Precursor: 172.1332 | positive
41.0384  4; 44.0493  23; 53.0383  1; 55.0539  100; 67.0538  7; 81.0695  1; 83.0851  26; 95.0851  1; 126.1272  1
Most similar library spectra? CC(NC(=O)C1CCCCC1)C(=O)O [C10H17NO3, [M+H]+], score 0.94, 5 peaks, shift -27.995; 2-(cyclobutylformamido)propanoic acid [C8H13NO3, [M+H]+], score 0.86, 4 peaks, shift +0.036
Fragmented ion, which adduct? [M+H]+
Formula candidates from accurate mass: C9H17NO2 (0.0 ppm)
Identify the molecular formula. C9H17NO2
Major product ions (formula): 83.0851 C6H11+; 67.0538 C5H7+; 55.0539 C4H7+; 44.0493 C2H6N+; 41.0384 C3H5+
Functional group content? carboxylic acid; primary amine
Structure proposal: NC(CC1CCCCC1)C(=O)O
Can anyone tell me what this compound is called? (2R)-2-amino-3-cyclohexylpropanoic acid
Which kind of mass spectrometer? Orbitrap ID-X
Energy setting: 60% (normalized)
